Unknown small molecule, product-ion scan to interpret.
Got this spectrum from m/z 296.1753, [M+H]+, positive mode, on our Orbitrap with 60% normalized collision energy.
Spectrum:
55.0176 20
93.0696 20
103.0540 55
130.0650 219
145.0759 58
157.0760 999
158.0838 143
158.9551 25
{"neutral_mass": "295.1685", "precursor_ion": "C18H22N3O+", "fragments": "158.0838 C10H10N2+, 157.0760 C10H9N2+, 145.0759 C9H9N2+, 130.0650 C9H8N+, 103.0540 C8H7+", "formula": "C18H21N3O", "rdbe": "10", "groups": "amide; benzene ring; imidazole", "smiles": "c1cc(CNC(=O)C2CC23CCCC3)ccc1-c1cnc[nH]1"}
